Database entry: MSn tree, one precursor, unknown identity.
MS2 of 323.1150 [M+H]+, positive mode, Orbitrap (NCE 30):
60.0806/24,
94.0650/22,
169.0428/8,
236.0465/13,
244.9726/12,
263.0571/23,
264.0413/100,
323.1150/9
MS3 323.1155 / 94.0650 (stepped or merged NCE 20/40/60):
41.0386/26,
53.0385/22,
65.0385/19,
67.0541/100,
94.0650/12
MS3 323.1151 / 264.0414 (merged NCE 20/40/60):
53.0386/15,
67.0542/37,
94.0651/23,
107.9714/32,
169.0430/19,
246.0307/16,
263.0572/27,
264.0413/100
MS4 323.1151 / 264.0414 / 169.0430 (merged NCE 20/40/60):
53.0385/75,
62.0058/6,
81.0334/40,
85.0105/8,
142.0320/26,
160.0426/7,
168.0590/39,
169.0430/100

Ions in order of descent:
C12H18F3N4OS+, minus C6H10F3N3OS gives C6H8N+
C12H18F3N4OS+, minus C3H9N gives C9H9F3N3OS+
Formula: C12H17F3N4OS
Smiles: CCCNC(=O)C1CCCN(c2nc(C(F)(F)F)ns2)C1
